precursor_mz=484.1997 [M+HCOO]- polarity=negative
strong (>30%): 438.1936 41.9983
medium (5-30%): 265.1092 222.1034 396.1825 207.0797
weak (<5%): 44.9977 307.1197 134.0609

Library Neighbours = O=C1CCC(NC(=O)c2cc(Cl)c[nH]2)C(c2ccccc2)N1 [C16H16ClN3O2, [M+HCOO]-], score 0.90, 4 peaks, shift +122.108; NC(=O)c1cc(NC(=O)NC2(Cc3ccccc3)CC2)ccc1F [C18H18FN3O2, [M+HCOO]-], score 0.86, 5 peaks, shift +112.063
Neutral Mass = 439.2008
Candidate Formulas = C18H27ClFN9O (+0.9 ppm), C26H25N5O2 (+1.5 ppm), C16H32F3NO9 (-3.2 ppm), C19H35Cl2F4NO (-3.8 ppm); 63 CHNOPSFCl formulas within 5 ppm
Formula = C26H25N5O2
Fragments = 438.1936 C26H24N5O2-; 396.1825 C24H22N5O-; 265.1092 C15H13N4O-; 222.1034 C14H12N3-; 207.0797 C13H9N3-; 41.9983 CNO-
Diagnostic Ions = 41.9983 = cyanate
Smiles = c1ccc2c(c1)C(NC(=O)c1cc(-c3ccccc3)nc3c1c(C)nn3C)CCN2C(C)=O
Instrument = Orbitrap ID-X, MSn scans merged into one pseudo-MS2
Collision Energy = NCE 15/20/40/60 merged
